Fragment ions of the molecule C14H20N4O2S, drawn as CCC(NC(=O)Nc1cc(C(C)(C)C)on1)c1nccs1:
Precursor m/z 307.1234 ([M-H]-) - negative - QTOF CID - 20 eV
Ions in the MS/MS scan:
strong (>30%): 139.088 167.030 181.086 307.125
medium (5-30%): 83.991 141.104
